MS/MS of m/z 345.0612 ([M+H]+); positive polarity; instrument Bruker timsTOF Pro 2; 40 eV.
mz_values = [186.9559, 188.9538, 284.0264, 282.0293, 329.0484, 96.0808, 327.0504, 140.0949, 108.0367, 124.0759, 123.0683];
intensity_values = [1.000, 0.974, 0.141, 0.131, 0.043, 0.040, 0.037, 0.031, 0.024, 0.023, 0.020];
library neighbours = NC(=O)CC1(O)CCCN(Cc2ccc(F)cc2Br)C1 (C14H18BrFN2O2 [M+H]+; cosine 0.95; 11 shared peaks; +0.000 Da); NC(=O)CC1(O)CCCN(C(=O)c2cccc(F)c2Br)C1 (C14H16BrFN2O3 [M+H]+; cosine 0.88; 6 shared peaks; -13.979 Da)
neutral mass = 344.0536
formula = C14H18BrFN2O2
fragments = 282.0293 C13H14BrFN+, 186.9559 C7H5BrF+, 96.0808 C6H10N+
groups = amide; alcohol; tertiary amine; benzene ring; piperidine; aryl fluoride; aryl bromide
name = 2-{1-[(4-bromo-2-fluorophenyl)methyl]-3-hydroxypiperidin-3-yl}acetamide
smiles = NC(=O)CC1(O)CCCN(Cc2ccc(Br)cc2F)C1
